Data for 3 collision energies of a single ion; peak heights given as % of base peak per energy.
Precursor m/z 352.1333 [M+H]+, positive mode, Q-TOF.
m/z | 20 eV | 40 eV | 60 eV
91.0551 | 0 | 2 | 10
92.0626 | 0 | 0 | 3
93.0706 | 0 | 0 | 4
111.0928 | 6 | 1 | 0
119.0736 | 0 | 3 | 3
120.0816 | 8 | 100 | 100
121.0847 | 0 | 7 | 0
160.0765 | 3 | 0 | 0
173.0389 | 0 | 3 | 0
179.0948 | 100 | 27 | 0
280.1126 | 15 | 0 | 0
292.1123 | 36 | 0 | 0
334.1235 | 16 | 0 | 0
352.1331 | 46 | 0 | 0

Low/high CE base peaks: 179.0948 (C10H13NO2+) / 120.0816 (C8H10N+).
Note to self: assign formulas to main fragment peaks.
334.1235 C16H20N3O3S+; 292.1123 C14H18N3O2S+; 280.1126 C13H18N3O2S+; 179.0948 C10H13NO2+; 120.0816 C8H10N+; 91.0551 C7H7+
Which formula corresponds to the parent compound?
C16H21N3O4S
What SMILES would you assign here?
Cc1ccc(N(CCC(=O)O)S(=O)(=O)c2cn(C(C)C)cn2)cc1
